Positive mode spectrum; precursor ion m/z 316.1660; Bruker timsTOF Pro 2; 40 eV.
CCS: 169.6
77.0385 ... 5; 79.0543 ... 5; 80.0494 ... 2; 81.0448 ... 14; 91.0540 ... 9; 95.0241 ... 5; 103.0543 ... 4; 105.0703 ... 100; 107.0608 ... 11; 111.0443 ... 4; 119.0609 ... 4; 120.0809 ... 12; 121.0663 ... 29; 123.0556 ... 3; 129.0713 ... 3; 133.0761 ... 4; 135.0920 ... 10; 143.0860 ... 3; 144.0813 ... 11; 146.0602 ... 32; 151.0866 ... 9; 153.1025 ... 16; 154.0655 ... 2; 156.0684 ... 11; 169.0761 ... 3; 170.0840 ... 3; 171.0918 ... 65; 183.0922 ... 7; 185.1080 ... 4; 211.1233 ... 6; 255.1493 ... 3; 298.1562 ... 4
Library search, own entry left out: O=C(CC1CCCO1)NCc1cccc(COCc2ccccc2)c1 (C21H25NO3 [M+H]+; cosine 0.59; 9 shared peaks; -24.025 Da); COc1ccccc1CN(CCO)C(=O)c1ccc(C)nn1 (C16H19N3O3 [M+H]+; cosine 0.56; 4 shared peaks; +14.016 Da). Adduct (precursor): [M+H]+. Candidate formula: C17H21N3O3. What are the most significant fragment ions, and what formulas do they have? 153.1025 C8H13N2O+, 146.0602 C9H8NO+, 144.0813 C10H10N+, 121.0663 C8H9O+, 120.0809 C8H10N+, 107.0608 C6H7N2+, 105.0703 C8H9+, 81.0448 C4H5N2+. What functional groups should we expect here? amide; alcohol; benzene ring; pyrazole. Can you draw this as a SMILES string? C(=O)(NCc1cccc(CO)c1)C1CCCOC1c1cn[nH]c1.
